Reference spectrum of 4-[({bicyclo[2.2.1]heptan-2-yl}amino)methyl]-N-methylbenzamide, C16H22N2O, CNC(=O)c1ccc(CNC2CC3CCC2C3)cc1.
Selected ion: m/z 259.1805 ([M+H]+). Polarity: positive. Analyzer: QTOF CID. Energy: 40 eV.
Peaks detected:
165.103 3 | 148.076 21 | 134.060 3 | 120.081 100 | 118.042 4 | 107.050 4 | 95.086 10 | 91.055 5 | 90.046 3
